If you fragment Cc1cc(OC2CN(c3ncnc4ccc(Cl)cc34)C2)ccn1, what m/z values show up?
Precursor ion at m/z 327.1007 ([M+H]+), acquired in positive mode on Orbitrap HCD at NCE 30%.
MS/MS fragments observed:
110.0598/2
148.0755/15
163.0057/2
180.0322/7
192.0320/5
218.0479/100
327.1006/20
